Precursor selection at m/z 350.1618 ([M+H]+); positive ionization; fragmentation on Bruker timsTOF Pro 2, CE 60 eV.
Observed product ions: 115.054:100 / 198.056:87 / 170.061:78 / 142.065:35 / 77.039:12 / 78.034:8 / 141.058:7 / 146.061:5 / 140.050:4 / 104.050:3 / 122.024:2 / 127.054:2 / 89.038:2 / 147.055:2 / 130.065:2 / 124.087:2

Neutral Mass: 349.1539
Precursor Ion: C19H20N5O2+
Fragments: 198.056 C12H8NO2+, 170.061 C11H8NO+, 142.065 C10H8N+
Diagnostic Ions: 77.039 = phenyl
Formula: C19H19N5O2
Rdbe: 13
Groups: amide, benzene ring, pyridine
Smiles: CCc1nnc2n1CCN(C(=O)c1cccnc1Oc1ccccc1)C2
